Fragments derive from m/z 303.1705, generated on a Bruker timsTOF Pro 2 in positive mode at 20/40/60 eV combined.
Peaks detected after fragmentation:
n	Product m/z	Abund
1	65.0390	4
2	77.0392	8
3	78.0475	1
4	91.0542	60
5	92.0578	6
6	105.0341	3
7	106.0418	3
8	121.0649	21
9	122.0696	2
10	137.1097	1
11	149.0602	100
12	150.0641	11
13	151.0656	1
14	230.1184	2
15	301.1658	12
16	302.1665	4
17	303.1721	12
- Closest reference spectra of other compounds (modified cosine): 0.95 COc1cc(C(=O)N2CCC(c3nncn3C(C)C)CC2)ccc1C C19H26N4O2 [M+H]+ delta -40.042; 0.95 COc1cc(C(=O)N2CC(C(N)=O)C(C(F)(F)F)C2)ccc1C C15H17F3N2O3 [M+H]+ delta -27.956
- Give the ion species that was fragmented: [M+H-H2O]+
- Give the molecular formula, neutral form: C17H24N2O4
- Which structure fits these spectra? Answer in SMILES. CNC(=O)CC1(O)CCCN(C(=O)c2ccc(C)c(OC)c2)C1
- State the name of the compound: 2-[3-hydroxy-1-(3-methoxy-4-methylbenzoyl)piperidin-3-yl]-N-methylacetamide
